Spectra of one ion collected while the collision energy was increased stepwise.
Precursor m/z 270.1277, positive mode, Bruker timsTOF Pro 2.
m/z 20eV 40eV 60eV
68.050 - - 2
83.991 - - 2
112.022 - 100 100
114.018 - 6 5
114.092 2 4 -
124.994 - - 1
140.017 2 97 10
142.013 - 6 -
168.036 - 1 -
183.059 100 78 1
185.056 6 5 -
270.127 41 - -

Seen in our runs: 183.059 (C8H11N2OS+) tops the low-energy scan, 112.022 (C5H6NS+) tops the high-energy scan.
Adduct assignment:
[M+H]+
Fragmentation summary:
183.059 C8H11N2OS+, 140.017 C6H6NOS+, 112.022 C5H6NS+
What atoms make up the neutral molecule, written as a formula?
C12H19N3O2S
2D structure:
CCc1ncc(C(=O)NCCN2CCOCC2)s1
Annotated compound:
2-ethyl-N-[2-(morpholin-4-yl)ethyl]-1,3-thiazole-5-carboxamide
